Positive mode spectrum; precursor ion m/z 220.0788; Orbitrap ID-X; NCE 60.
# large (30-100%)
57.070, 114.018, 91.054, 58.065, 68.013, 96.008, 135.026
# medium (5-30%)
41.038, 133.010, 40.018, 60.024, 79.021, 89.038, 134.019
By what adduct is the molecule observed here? [M+H]+
Monoisotopic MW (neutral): 219.0707
Precursor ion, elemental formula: C9H12F2NO3+
Identify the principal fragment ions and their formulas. 57.070 C4H9+; 41.038 C3H5+
m/z 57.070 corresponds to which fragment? C4H9+
Precursor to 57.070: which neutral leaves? C5H3F2NO3
Telltale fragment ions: 57.070 = butyl cation
Molecular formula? C9H11F2NO3
Note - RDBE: 4
Groups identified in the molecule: carboxylic acid
Elucidated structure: C(=O)(O)c1oc(C(C)(C)C)nc1C(F)F
